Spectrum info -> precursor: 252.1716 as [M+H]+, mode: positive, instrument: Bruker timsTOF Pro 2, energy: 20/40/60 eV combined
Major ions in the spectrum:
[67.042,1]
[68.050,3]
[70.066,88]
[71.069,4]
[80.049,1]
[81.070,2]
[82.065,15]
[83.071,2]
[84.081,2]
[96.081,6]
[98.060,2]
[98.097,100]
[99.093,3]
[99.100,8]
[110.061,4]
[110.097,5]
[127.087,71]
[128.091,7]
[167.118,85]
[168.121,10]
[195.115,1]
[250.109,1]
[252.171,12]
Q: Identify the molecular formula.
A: C13H21N3O2
Q: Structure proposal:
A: O=C(CN(CC(=O)NC1CC1)C1CC1)NC1CC1
